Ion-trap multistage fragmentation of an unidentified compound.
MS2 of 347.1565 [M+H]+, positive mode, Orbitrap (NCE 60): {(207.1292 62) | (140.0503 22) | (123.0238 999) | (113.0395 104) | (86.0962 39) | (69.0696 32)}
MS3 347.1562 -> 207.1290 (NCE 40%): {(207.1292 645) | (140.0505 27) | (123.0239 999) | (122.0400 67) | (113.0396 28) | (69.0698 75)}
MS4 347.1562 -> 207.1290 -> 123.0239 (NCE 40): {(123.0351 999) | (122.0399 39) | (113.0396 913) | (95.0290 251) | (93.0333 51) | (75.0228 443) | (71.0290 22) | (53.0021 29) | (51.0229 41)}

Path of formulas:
C19H21F2N2O2+ -(C7H5FO2)-> C12H16FN2+
1. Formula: C19H20F2N2O2
2. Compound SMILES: CC(C)(CNC(=O)c1cccc(F)c1)CNC(=O)c1cccc(F)c1
